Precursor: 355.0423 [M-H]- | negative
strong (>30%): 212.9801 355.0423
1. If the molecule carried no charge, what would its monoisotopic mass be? 356.0501
2. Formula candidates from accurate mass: C14H16N2O5S2 (-1.4 ppm), C12H17ClO10 (-4.1 ppm), C10H18ClN4O4PS (+5.9 ppm); 154 CHNOPSFCl formulas within 10 ppm
3. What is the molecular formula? C14H16N2O5S2
4. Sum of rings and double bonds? 8
5. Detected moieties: carboxylic acid, sulfonamide, pyridine, thiophene
6. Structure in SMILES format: C(NS(=O)(=O)c1cnc2ccsc2c1)C1(C(=O)O)CCOCC1
7. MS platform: Bruker timsTOF Pro 2
8. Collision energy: 20 eV
9. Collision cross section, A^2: 176.8
